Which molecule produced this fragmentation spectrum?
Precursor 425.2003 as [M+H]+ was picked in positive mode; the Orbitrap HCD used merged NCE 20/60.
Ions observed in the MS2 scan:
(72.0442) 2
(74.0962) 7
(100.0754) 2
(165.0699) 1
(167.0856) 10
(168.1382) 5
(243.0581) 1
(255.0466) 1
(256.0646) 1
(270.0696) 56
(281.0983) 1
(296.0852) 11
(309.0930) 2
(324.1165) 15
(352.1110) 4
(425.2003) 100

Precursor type [M+H]+; M(neutral) = 425.2003 - 1.0073 = 424.1930 Da.
Of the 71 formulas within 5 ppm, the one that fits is C23H28N4O2S (-0.6 ppm, RDBE 12).
Breaking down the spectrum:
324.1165 C18H18N3OS+, loss of C5H11NO
296.0852 C16H14N3OS+, loss of C7H15NO
270.0696 C14H12N3OS+, loss of C9H17NO
168.1382 C10H18NO+, loss of C13H11N3OS
74.0962 C4H12N+, loss of C19H17N3O2S
Bond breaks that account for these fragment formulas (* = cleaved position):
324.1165 *C1CCN(c2nc3ccc(-c4cccc(OC)c4)nc3s2)CC1
168.1382 *CCC(CC*)C(=O)N(CC)CC
74.0962 *N(CC)CC
Matched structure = N,N-DIETHYL-1-[5-(3-METHOXYPHENYL)-[1,3]THIAZOLO[5,4-B]PYRIDIN-2-YL]PIPERIDINE-4-CARBOXAMIDE, C23H28N4O2S, c1cc(OC)cc(-c2ccc3nc(N4CCC(C(=O)N(CC)CC)CC4)sc3n2)c1
